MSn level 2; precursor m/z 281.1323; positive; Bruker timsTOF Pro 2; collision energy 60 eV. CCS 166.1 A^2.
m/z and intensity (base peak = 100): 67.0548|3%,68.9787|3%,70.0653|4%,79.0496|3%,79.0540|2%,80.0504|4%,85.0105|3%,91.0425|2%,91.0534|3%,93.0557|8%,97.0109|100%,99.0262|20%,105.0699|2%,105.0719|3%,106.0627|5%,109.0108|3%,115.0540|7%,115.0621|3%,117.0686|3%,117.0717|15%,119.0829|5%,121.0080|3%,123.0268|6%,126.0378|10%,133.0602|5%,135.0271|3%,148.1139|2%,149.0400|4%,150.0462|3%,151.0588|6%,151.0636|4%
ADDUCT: [M+H]+
NEUTRAL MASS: 280.1245
PRECURSOR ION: C14H21N2O2S+
FRAGMENTS: 151.0636 C8H9NO2+, 151.0588 C9H11S+, 126.0378 C6H8NS+, 123.0268 C7H7S+, 99.0262 C5H7S+, 97.0109 C5H5S+, 93.0557 C6H7N+, 70.0653 C4H8N+
DIAGNOSTIC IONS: 70.0653 = pyrrolinium (proline/pyrrolidine immonium)
FORMULA: C14H20N2O2S
RDBE: 6
NAME: N-{1-[2-methyl-4-(thiophen-3-yl)pyrrolidin-1-yl]-1-oxopropan-2-yl}acetamide
SMILES: CC(=O)NC(C)C(=O)N1CC(c2ccsc2)CC1C
